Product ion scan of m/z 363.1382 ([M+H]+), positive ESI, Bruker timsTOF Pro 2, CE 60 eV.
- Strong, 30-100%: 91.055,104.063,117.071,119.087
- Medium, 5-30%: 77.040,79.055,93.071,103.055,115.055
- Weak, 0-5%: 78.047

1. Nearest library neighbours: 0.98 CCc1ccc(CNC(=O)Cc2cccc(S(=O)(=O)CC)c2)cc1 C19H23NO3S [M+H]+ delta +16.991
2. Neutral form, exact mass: 362.1300
3. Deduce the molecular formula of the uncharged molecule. C18H22N2O4S
4. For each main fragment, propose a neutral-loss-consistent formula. 119.087 C9H11+, 117.071 C9H9+, 91.055 C7H7+
5. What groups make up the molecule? amide, sulfonamide, benzene ring, furan
6. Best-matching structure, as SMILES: CCc1ccc(CN(C(=O)c2coc(S(=O)(=O)NC)c2)C2CC2)cc1
